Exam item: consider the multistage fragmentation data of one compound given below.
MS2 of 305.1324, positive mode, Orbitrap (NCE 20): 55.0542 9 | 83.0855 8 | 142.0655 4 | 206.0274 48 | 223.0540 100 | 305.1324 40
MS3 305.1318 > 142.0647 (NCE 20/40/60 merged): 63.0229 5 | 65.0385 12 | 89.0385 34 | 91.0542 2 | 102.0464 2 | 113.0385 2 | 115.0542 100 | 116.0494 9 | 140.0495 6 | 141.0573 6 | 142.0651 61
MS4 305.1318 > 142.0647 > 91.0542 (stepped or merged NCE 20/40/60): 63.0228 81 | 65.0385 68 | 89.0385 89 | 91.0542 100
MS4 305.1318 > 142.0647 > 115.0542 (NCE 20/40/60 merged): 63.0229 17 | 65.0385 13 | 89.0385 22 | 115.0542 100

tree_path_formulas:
C16H21N2O2S+ -(C6H13NO2S)-> C10H8N+ -(C3HN)-> C7H7+
C16H21N2O2S+ -(C6H13NO2S)-> C10H8N+ -(CHN)-> C9H7+
1. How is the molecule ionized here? [M+H]+
2. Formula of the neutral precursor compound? C16H20N2O2S
3. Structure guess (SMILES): Cc1ccc2cccc(S(=O)(=O)NC(C)C3CCC3)c2n1
